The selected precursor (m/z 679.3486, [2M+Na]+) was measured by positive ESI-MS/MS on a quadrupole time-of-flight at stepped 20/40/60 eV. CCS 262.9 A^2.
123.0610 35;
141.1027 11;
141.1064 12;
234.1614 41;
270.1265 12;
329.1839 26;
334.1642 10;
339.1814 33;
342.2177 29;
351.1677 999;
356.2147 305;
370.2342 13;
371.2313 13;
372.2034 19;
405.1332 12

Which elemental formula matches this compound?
C19H24N2O3
What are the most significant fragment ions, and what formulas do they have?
351.1677 C19H24N2NaO3+
Structure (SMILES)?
O=C(Cc1ccc(N2CCCC2=O)cc1)N1CC2(CCOCC2)C1
